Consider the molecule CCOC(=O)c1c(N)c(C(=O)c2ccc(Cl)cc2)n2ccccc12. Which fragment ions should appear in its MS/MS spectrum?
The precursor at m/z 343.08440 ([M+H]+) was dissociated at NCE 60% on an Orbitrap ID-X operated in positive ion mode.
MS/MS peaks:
104.04931 6
116.04942 3 C8H6N+
129.04455 58 C8H5N2+
130.02867 4
138.99436 58 C7H4ClO+
157.03949 5 C9H5N2O+
159.05510 2 C9H7N2O+
175.05023 19 C9H7N2O2+
185.03454 14 C10H5N2O2+
203.04506 82 C10H7N2O3+
205.07555 2 C14H9N2+
206.08377 2 C14H10N2+
214.04184 6
234.07889 3 C15H10N2O+
242.03670 33
297.04246 100 C16H10ClN2O2+
